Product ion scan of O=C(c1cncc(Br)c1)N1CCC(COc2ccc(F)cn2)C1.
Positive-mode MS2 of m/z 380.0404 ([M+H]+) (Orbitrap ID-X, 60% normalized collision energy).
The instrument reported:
114.0346 7
155.9439 30
173.9547 39
183.9389 100
212.9657 3
